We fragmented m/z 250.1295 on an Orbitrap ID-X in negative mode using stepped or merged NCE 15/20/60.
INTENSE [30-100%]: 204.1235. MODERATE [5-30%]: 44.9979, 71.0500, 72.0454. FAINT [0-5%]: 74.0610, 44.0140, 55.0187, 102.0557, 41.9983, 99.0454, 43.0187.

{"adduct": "[M+HCOO]-", "formula": "C9H19NO4", "fragments": "204.1235 C9H18NO4-, 72.0454 C3H6NO-, 71.0500 C4H7O-", "neutral_losses": "CH2O2 (formic acid from the adduct) to 204.1235", "class": "Fatty amides", "smiles": "CC(C)(CO)C(O)C(=O)NCCCO"}
